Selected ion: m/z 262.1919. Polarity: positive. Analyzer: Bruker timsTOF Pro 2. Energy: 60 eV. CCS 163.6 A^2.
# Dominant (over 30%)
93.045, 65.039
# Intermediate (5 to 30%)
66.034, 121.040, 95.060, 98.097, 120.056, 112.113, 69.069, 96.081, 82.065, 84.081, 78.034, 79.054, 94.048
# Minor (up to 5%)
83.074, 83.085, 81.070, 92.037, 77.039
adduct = [M+H]+
fragments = 121.040 C6H5N2O+, 93.045 C5H5N2+, 66.034 C4H4N+
formula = C15H23N3O
rdbe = 6
smiles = N1(C(=O)c2ccc(C)nn2)CCCC(CC)(CC)C1
